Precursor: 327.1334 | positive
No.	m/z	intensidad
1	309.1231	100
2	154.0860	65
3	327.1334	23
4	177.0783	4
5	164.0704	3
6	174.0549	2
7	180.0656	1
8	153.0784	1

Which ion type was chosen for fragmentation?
[M+H]+
neutral_monoisotopic_mass:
326.1267
Composition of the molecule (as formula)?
C18H18N2O4
MS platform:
Orbitrap ID-X
CE:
NCE 20%
